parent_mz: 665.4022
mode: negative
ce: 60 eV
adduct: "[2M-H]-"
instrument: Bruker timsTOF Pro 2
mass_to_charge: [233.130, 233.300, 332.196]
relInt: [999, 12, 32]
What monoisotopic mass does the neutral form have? 333.2052
Which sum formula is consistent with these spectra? C18H27N3O3
What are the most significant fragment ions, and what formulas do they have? 332.196 C18H26N3O3-; 233.130 C13H17N2O2-
Can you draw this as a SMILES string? Cc1cccc(C(=O)NC2CCN(C(=O)NC(C)(C)C)CC2)c1O
